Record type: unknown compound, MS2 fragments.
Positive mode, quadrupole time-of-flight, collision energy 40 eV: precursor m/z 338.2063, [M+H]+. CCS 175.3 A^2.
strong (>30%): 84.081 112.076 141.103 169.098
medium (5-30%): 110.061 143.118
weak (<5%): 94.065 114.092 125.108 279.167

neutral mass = 337.1977
precursor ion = C15H27F3N3O2+
fragments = 141.103 C7H13N2O+; 112.076 C6H10NO+; 84.081 C5H10N+
diagnostic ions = 84.081 = tetrahydropyridinium (piperidine type)
formula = C15H26F3N3O2
rdbe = 3
groups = amide; urea; piperidine; trifluoromethyl
smiles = CNC(=O)C1CCCN(C(=O)NC(CC(C)(C)C)C(F)(F)F)C1
name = N3-methyl-N1-(1,1,1-trifluoro-4,4-dimethylpentan-2-yl)piperidine-1,3-dicarboxamide
